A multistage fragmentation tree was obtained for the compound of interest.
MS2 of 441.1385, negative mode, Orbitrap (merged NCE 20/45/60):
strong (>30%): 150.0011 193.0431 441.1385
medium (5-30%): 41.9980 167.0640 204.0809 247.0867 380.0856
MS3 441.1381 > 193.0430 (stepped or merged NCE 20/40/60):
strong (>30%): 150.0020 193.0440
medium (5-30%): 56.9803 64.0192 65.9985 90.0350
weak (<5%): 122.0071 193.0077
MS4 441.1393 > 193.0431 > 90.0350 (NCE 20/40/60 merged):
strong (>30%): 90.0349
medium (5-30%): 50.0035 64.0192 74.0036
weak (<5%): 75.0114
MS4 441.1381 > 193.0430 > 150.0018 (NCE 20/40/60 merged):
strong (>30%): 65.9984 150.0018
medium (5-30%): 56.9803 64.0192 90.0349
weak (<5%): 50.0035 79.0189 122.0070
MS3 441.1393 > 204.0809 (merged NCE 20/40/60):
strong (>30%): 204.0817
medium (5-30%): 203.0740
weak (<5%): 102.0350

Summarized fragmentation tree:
C25H21N4O2S- -(C16H12N2O)-> C9H9N2OS- -(C2H5N)-> C7H4NOS-
adduct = [M-H]-
formula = C25H22N4O2S
smiles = CN1CCc2c(sc(NC(=O)c3cc(-c4ccccc4)nc4ccccc34)c2C(N)=O)C1
